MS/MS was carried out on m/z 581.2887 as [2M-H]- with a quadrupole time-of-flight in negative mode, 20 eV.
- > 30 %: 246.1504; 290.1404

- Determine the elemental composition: C16H21NO4
- Give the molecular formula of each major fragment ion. 290.1404 C16H20NO4-; 246.1504 C15H20NO2-
- What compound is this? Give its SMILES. CCC(NC(=O)C1CCCOC1)(C(=O)O)c1ccccc1
